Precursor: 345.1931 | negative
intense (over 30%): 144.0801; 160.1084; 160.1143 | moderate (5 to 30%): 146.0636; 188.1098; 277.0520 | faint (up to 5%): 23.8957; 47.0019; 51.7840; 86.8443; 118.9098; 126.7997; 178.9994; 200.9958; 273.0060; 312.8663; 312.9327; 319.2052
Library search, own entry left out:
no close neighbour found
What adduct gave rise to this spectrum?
[M-H]-
Candidate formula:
C18H26N4O3
Identify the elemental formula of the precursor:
C18H25N4O3-
Molecular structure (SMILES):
Cc1cc(C)cc(N2CCC(C(=O)NCCNC(=O)N(C)C)C2=O)c1
MS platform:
Bruker timsTOF Pro 2
Collision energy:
40 eV
Collision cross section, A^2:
205.3
